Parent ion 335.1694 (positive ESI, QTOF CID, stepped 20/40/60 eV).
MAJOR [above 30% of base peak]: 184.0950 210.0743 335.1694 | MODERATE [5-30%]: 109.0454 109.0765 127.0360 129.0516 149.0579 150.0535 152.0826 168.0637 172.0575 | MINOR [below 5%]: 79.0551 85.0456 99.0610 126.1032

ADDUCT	[M+H]+
CANDIDATE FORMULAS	C14H21F3N4O2 (+1.4 ppm), C11H22N6O6 (+6.1 ppm), C17H28F2S2 (+6.2 ppm), C13H23FN4O5 (-9.4 ppm), C17H18N8 (-9.9 ppm); 38 CHNOPSFCl formulas within 10 ppm
FORMULA	C14H21F3N4O2
FRAGMENTS	210.0743 C8H11F3NO2+; 184.0950 C7H13F3NO+; 129.0516 C4H8F3O+
RDBE	5
SMILES	Cn1cc(CCNC(=O)N2CCC(C(O)C(F)(F)F)CC2)cn1
